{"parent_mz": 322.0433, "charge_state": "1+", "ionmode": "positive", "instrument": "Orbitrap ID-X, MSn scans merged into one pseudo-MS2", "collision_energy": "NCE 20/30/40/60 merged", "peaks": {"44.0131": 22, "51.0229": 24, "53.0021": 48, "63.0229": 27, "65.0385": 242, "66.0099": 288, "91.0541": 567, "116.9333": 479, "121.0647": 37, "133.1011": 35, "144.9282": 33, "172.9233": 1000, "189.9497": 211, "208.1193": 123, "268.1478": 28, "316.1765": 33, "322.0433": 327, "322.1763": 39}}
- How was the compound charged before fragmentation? [M+H]+
- Which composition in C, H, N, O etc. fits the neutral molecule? C15H16BrNO2
- What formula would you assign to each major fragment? 189.9497 C5H5BrNO2+, 172.9233 C5H2BrO2+, 144.9282 C4H2BrO+, 133.1011 C10H13+, 116.9333 C3H2Br+, 91.0541 C7H7+, 66.0099 C4H2O+, 53.0021 C3HO+
- SMILES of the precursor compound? O=C(NCCCCc1ccccc1)c1ccc(Br)o1
